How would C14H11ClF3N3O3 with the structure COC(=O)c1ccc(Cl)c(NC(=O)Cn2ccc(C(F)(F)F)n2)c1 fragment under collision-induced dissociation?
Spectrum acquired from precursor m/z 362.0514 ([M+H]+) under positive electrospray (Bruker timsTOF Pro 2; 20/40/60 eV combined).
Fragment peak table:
{99.035, 8}  {101.020, 16}  {149.033, 100}  {198.032, 17}  {294.049, 24}  {330.026, 44}  {362.051, 12}
